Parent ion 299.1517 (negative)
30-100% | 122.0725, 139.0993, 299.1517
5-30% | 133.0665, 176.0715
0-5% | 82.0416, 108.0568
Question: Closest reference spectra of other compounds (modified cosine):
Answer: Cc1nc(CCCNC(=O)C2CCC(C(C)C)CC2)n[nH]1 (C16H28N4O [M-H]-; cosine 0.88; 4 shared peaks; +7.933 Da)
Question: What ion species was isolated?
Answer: [M-H]-
Question: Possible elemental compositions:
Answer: C16H20N4O2 (+1.2 ppm), C11H20F4N4O (+5.5 ppm), C12H26ClFN2O3 (-8.7 ppm), C9H25N4O5P (+9.1 ppm), C14H19F3N4 (+9.3 ppm); 25 CHNOPSFCl formulas within 10 ppm
Question: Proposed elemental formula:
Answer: C16H20N4O2
Question: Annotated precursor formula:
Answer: C16H19N4O2-
Question: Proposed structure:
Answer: CCC(NC(=O)C1CCOc2ccccc21)c1nc(C)n[nH]1
Question: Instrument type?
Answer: Bruker timsTOF Pro 2
Question: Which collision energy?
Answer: stepped 20/40/60 eV
Question: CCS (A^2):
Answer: 177.0
